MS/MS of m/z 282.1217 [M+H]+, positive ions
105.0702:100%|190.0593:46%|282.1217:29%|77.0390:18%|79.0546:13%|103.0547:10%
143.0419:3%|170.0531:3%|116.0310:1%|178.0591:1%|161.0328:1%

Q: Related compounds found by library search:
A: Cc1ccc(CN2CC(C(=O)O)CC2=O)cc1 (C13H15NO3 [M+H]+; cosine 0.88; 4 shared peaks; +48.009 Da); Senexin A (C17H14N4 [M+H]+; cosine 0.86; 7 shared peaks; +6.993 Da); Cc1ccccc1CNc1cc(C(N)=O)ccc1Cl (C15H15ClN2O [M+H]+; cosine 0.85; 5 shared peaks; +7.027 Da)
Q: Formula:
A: C14H14F3N3
Q: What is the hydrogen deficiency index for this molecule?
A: 8
Q: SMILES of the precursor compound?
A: Cc1cc(C(F)(F)F)nc(NCc2ccccc2C)n1
Q: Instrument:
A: Bruker timsTOF Pro 2
Q: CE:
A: 20/40/60 eV combined
Q: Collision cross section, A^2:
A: 157.7
